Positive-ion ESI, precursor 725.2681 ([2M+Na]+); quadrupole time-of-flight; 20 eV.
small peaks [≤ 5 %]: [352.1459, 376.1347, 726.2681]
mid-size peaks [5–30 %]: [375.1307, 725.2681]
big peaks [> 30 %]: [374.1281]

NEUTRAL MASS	351.1383
FORMULA	C20H18FN3O2
FRAGMENTS	374.1281 C20H18FN3NaO2+
